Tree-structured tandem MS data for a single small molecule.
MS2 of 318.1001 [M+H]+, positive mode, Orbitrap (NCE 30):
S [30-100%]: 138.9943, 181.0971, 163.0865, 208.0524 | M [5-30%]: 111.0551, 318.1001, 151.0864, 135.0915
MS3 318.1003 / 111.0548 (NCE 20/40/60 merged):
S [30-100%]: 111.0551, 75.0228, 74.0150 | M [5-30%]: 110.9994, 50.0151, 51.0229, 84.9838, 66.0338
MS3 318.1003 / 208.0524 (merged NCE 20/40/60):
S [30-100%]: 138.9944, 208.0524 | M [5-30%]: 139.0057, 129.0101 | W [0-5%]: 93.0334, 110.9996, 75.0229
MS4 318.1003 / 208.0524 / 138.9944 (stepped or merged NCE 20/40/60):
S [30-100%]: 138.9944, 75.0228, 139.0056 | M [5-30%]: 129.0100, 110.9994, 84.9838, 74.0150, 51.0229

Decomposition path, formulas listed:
C16H17ClN3O2+, minus C11H10ClNO gives C5H7N2O+
C16H17ClN3O2+, minus C5H6N2O gives C11H11ClNO+, minus C4H7N gives C7H4ClO+
Formula	C16H16ClN3O2
Smiles	Cc1ccc(=O)n(CC2CN(C(=O)c3ccccc3Cl)C2)n1
